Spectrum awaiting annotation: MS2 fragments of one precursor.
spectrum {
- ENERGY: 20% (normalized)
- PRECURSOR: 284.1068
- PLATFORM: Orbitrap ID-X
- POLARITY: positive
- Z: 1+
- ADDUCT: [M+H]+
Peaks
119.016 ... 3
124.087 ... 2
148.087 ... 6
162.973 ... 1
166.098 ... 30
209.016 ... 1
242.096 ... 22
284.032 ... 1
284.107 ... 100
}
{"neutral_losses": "C2H2O (ketene) to 242.096", "formula": "C12H17N3O3S", "smiles": "CC(=O)Nc1cc(C2CC2)nn1C1CCS(=O)(=O)C1"}
